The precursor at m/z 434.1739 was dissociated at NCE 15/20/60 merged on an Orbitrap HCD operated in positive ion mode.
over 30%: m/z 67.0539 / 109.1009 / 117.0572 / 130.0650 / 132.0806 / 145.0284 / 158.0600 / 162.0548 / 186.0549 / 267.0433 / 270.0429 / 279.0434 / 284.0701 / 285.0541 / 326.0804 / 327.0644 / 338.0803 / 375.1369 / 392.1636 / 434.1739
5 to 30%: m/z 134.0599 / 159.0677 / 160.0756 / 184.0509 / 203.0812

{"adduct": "[M+H]+", "formula": "C21H27N3O5S", "fragments": "326.0804 C13H16N3O5S+, 267.0433 C11H11N2O4S+, 67.0539 C5H7+", "smiles": "COc1ccc(-c2c(C)noc2NC(C)=O)cc1S(=O)(=O)NCCC1=CCCCC1", "name": "N-[4-(3-{[2-(CYCLOHEX-1-EN-1-YL)ETHYL]SULFAMOYL}-4-METHOXYPHENYL)-3-METHYL-1,2-OXAZOL-5-YL]ACETAMIDE"}
